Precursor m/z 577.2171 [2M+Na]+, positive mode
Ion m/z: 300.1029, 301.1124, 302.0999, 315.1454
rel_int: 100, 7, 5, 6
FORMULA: C15H19NO2S
PRECURSOR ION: C30H38N2NaO4S2+
INSTRUMENT: Bruker timsTOF Pro 2
COLLISION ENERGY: 40 eV
CCS: 237.2
